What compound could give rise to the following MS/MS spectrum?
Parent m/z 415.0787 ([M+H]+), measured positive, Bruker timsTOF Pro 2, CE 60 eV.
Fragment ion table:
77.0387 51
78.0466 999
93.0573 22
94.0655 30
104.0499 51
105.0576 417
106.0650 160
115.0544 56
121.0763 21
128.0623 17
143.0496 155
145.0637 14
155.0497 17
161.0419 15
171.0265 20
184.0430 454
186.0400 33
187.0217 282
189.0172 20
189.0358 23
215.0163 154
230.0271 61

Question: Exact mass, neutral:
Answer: 414.0708
Question: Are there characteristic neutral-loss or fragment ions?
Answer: 77.0387 = phenyl
Question: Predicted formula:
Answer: C20H18N2O4S2
Question: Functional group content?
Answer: amide; aniline nitrogen; sulfonamide; benzene ring; thiophene
Question: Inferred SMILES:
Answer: CS(=O)(=O)Nc1cccc(CNC(=O)c2cc3c(s2)-c2ccccc2OC3)c1
